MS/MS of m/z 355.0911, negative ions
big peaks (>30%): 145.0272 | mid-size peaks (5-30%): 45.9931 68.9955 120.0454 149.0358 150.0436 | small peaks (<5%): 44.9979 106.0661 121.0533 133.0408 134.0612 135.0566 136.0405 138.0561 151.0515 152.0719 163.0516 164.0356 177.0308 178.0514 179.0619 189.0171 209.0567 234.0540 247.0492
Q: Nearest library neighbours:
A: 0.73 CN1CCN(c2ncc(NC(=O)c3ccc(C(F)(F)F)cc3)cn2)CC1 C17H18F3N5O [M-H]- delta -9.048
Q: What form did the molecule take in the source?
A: [M-H]-
Q: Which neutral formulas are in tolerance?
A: C16H15F3N2O4 (0.0 ppm), C20H21O2PS (-4.5 ppm), C13H22ClF5OS (-4.6 ppm), C23H17O2P (+4.9 ppm); 59 CHNOPSFCl formulas within 5 ppm
Q: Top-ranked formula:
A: C16H15F3N2O4
Q: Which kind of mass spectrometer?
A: Orbitrap ID-X
Q: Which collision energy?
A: NCE 60%
